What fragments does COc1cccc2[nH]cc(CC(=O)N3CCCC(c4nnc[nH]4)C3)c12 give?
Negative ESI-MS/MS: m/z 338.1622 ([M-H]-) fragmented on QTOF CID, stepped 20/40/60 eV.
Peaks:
mass/charge | I | Annotation
82.0411 | 7 | C3H4N3-
149.0834 | 3 | C7H9N4-
151.0993 | 100 | C7H11N4-
158.0612 | 3 | C10H8NO-
171.0330 | 2 | 
186.0562 | 10 | C11H8NO2-
338.1624 | 30 | C18H20N5O2-
CCS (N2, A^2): 172.6
